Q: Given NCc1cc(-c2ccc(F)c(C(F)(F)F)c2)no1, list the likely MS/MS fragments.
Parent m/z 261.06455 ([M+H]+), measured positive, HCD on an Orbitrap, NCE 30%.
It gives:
174.03435, 20
189.03192, 35
191.01123, 113
196.03694, 23
204.04300, 83
216.04318, 89
232.03799, 121
244.03801, 999
261.06476, 121
